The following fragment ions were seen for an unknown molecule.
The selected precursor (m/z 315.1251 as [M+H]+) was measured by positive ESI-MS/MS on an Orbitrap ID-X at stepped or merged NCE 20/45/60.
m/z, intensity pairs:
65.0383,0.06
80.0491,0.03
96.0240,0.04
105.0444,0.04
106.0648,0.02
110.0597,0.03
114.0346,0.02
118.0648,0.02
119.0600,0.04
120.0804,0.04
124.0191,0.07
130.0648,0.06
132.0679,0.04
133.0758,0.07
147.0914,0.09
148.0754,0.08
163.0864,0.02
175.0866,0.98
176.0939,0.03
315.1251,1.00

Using [M+H]+, the arithmetic 315.1251 - 1.0073 gives 314.1178 Da for M.
24 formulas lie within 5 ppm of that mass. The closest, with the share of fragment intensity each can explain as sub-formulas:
C16H15FN4O2 -0.3 ppm, 100%
C17H19N2O2P -1.9 ppm, 98%
C13H16F2N4O3 -3.9 ppm, 100%
C9H12F2N10O +4.7 ppm, 100%
C16H15FN4O2 or C13H16F2N4O3? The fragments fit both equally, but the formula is C16H15FN4O2 (-0.3 ppm, RDBE 11).
Fragment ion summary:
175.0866 C10H11N2O+, loss of C6H5FN2O
147.0914 C9H11N2+, loss of C7H5FN2O2
133.0758 C8H9N2+, loss of C8H7FN2O2
132.0679 C8H8N2+, loss of C8H8FN2O2
130.0648 C9H8N+, loss of C7H8FN3O2
124.0191 C6H3FNO+, loss of C10H13N3O
96.0240 C5H3FN+, loss of C11H13N3O2
Putative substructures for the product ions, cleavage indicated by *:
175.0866 *Cc1cncc(N2CCCC2=O)c1
124.0191 *C(=O)c1cncc(F)c1
96.0240 *c1cncc(F)c1
What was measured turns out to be O=C(NCc1cncc(N2CCCC2=O)c1)c1cncc(F)c1, i.e. C16H15FN4O2.
